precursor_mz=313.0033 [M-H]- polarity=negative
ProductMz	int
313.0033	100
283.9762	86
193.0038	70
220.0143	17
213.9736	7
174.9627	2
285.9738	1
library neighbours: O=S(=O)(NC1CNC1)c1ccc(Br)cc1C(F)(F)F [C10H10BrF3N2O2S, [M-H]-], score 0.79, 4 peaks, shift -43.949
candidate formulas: C10H10ClF3N2O2S (+0.7 ppm), C14H12Cl2O4 (-2.2 ppm), C12H10O8S (+3.0 ppm), C10H13ClF2N2OS2 (-6.4 ppm), C20H7ClO2 (-9.2 ppm); 89 CHNOPSFCl formulas within 10 ppm
formula: C10H10ClF3N2O2S
precursor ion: C10H9ClF3N2O2S-
fragments: 283.9762 C9H6ClF3NO2S-; 213.9736 C8H5ClNO2S-
smiles: c1cc(S(=O)(=O)NC2CNC2)c(C(F)(F)F)cc1Cl
instrument: Bruker timsTOF Pro 2
collision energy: 20 eV
ccs: 167.9
